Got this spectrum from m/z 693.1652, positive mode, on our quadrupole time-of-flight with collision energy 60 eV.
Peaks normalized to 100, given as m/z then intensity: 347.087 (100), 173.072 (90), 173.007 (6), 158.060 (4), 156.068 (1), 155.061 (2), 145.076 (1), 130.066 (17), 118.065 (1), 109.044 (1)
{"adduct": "[2M+H]+", "formula": "C17H15FN2O3S", "fragments": "173.007 C7H6FO2S+; 158.060 C10H8NO+; 130.066 C9H8N+", "smiles": "Cc1ccc(S(=O)(=O)NCc2cc(=O)[nH]c3ccccc23)c(F)c1", "name": "2-fluoro-4-methyl-N-[(2-oxo-1,2-dihydroquinolin-4-yl)methyl]benzene-1-sulfonamide"}
